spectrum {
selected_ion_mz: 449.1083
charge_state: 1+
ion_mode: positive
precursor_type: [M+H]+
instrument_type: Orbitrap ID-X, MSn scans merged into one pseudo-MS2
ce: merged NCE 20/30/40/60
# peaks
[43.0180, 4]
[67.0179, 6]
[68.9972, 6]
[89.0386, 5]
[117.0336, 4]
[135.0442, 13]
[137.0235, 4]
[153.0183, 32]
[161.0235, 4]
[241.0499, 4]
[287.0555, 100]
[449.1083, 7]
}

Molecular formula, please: C21H20O11. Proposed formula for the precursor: C21H21O11+. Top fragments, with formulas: 287.0555 C15H11O6+; 153.0183 C7H5O4+; 135.0442 C8H7O2+. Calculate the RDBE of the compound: 12. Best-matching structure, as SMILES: O=c1cc(-c2ccc(OC3OC(CO)C(O)C(O)C3O)c(O)c2)oc2cc(O)cc(O)c12. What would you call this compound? luteolin-4'-o-glucoside. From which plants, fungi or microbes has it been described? Punica granatum, Pseudognaphalium affine and others.
